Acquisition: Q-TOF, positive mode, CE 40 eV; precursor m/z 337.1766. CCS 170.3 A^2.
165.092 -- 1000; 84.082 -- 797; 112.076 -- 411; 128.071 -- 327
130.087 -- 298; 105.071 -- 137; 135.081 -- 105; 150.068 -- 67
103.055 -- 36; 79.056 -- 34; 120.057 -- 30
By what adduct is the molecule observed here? [M+H]+
Formula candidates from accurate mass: C14H25FN2O6 (-1.0 ppm), C17H24N2O5 (+2.4 ppm), C15H29FN2OS2 (-3.6 ppm), C8H23F3N8OS (+7.6 ppm), C12H22F2N6O3 (-8.4 ppm); 40 CHNOPSFCl formulas within 10 ppm
What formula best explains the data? C17H24N2O5
Detected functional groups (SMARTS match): carboxylic acid, methoxy, urea, benzene ring, piperidine
Predicted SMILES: C(Cc1ccc(OC)cc1OC)NC(=O)N1CCCC(C(=O)O)C1
What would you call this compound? 1-{[2-(2,4-dimethoxyphenyl)ethyl]carbamoyl}piperidine-3-carboxylic acid
